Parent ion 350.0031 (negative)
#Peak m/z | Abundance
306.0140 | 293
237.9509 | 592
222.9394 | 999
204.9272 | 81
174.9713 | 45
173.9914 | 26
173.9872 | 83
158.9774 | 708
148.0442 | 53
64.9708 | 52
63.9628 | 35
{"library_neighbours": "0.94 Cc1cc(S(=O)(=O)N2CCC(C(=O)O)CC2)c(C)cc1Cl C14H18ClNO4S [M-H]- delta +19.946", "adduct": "[M-H]-", "formula": "C13H15Cl2NO4S", "fragments": "306.0140 C12H14Cl2NO2S-, 237.9509 C7H6Cl2NO2S-, 222.9394 C7H5Cl2O2S-, 204.9272 C7H3Cl2OS-, 158.9774 C7H5Cl2-, 148.0442 C5H10NO2S-, 64.9708 HO2S-, 63.9628 O2S-", "smiles": "S(=O)(=O)(c1cc(Cl)c(Cl)cc1C)N1CCC(C(=O)O)CC1", "instrument": "Bruker timsTOF Pro 2", "collision_energy": "40 eV", "ccs": "178.8"}
